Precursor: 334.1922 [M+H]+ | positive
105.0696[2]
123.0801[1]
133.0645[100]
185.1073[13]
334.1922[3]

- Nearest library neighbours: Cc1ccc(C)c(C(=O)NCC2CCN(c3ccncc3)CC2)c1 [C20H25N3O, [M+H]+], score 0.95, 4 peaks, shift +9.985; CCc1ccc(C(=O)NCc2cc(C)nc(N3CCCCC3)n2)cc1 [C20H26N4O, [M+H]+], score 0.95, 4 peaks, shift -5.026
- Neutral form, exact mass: 333.1841
- Formula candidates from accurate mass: C8H22F3N9O2 (+0.2 ppm), C18H24FN3O2 (-1.0 ppm), C21H23N3O (+2.4 ppm); 15 CHNOPSFCl formulas within 5 ppm
- Molecular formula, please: C21H23N3O
- Can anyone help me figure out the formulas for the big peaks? 185.1073 C12H13N2+, 133.0645 C9H9O+
- SMILES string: Cc1ccc(C(=O)N2CCCC(c3nc4ccccc4[nH]3)C2)cc1C
- MS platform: Orbitrap ID-X
- Collision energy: NCE 45%
